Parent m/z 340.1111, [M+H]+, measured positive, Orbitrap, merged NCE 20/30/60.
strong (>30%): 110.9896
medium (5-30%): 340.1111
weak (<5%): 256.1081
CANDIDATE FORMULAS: C18H17N3O2S (-1.0 ppm), C15H15F2N3O4 (+2.2 ppm), C10H16ClF2N7O2 (+4.8 ppm); 36 CHNOPSFCl formulas within 5 ppm
FORMULA: C18H17N3O2S
FRAGMENTS: 256.1081 C14H14N3O2+; 110.9896 C5H3OS+
SMILES: Cc1noc(C2CN(C(=O)c3cccs3)CC2c2ccccc2)n1
